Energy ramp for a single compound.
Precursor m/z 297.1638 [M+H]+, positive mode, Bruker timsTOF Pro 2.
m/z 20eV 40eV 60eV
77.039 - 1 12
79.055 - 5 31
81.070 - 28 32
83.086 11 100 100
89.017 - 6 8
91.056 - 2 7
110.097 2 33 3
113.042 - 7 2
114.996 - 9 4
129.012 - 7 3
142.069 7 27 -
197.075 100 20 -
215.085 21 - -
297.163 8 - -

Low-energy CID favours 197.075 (C9H13N2OS+), whereas high-energy CID favours 83.086 (C6H11+).
Fragments: 215.085 C9H15N2O2S+, 197.075 C9H13N2OS+, 83.086 C6H11+, 81.070 C6H9+
Formula: C15H24N2O2S
Smiles: O=S(Cc1noc(C2CCCCC2)n1)C1CCCCC1
Name: 3-[(cyclohexanesulfinyl)methyl]-5-cyclohexyl-1,2,4-oxadiazole
